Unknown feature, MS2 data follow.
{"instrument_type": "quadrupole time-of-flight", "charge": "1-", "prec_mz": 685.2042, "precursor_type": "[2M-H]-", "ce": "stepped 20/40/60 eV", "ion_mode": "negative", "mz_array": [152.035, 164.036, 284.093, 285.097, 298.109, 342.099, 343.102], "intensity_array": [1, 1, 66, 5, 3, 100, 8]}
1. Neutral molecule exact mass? 343.1056
2. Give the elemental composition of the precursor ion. C36H33N2O12-
3. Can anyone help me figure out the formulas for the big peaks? 342.099 C18H16NO6-; 284.093 C16H14NO4-
4. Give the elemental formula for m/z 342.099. C18H16NO6-
5. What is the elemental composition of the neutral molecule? C18H17NO6
6. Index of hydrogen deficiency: 11
7. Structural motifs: carboxylic acid; amide; benzene ring
8. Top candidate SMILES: O=C(O)COc1ccc(CCNC(=O)c2cccc3c2OCO3)cc1
